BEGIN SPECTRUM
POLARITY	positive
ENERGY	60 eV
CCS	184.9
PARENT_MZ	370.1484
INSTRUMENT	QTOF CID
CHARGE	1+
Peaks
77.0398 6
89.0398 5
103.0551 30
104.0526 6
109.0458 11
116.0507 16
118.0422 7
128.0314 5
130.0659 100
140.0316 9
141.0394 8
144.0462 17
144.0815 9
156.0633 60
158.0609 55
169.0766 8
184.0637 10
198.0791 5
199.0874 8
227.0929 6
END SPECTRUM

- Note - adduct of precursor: [M+H]+
- Give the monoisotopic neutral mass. 369.1401
- Give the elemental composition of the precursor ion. C19H18F2N5O+
- For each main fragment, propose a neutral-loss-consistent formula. 156.0633 C8H8F2N+, 141.0394 C7H5F2N+, 140.0316 C7H4F2N+
- m/z 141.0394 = C7H5F2N+
- Neutral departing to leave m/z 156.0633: C11H10N4O
- Based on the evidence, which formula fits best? C19H17F2N5O
- Calculate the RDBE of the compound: 13
- Groups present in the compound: aniline nitrogen, benzene ring, pyrimidine, aryl fluoride
- Structure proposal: Cc1ccc2c(c1)c(=O)n(C)c1nnc(CN(C)c3c(F)cccc3F)n21
